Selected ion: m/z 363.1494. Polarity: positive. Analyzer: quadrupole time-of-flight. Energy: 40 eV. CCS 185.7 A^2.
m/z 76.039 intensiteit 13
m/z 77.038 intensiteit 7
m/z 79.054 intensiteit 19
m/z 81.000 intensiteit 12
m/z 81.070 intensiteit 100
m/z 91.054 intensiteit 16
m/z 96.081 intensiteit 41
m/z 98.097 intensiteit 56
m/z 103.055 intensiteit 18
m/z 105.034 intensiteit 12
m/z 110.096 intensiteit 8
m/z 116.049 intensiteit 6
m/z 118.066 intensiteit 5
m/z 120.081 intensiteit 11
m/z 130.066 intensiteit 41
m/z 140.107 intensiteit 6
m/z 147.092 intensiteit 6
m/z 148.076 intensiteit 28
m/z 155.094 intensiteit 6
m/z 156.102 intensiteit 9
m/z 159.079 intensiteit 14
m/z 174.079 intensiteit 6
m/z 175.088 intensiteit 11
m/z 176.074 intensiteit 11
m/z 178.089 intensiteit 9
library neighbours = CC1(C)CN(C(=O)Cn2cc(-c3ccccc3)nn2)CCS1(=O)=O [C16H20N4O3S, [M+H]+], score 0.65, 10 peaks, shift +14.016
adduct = [M+H]+
neutral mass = 362.1413
formula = C17H22N4O3S
fragments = 176.074 C7H14NO2S+, 120.081 C8H10N+, 105.034 C7H5O+, 98.097 C6H12N+, 96.081 C6H10N+, 81.070 C6H9+, 81.000 CH5O2S+, 79.054 C6H7+
diagnostic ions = 77.038 = phenyl
smiles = CS(=O)(=O)C1CCCCC1NC(=O)Cn1cc(-c2ccccc2)nn1
